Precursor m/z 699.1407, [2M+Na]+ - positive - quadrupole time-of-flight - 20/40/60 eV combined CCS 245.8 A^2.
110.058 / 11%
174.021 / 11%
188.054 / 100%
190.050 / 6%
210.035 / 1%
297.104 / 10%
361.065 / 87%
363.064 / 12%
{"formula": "C15H18N2O3S2", "fragments": "361.065 C15H18N2NaO3S2+; 174.021 C4H9NNaO3S+; 110.058 C4H9NNaO+", "smiles": "Cc1nc(-c2ccccc2)sc1CS(=O)(=O)CC(=O)N(C)C"}
